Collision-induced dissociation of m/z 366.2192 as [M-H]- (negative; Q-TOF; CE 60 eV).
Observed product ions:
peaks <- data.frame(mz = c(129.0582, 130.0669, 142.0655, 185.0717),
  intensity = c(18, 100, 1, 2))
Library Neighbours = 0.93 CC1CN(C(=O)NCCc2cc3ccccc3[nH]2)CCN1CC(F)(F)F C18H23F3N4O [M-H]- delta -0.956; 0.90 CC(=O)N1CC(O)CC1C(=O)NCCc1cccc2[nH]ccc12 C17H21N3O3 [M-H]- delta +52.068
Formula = C22H29N3O2
Fragments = 130.0669 C9H8N-, 129.0582 C9H7N-
Smiles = O=C(NCCc1cccc2[nH]ccc12)N1CC2(CCOCC2)C2CCCC21
Name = rac-(3aR,6aR)-N-[2-(1H-indol-4-yl)ethyl]-hexahydro-1H-spiro[cyclopenta[b]pyrrole-3,4'-oxane]-1-carboxamide
